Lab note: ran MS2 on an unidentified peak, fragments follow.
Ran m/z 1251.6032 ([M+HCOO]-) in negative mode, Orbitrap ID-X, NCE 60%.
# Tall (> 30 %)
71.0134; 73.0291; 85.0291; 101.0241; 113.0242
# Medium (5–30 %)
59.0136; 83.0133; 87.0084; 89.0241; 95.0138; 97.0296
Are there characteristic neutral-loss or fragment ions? 113.0242 = hexuronic-acid or hexose ring fragment; 59.0136 = acetate or sugar cross-ring ion
What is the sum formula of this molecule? C58H94O26
Total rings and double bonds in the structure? 12
Canonical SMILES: CC=C(C)C(=O)OC1C(C)OC(OC2C(C)OC(OC3CCC4(C)C(=CCC5C4CCC4(C)C(C(C)OC6OC(COC7OC(COC8OC(CO)C(O)C(O)C8O)C(O)C(O)C7O)C(O)C(O)C6O)CCC54O)C3)CC2OC)C(O)C1OC
Associated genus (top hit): Hoodia
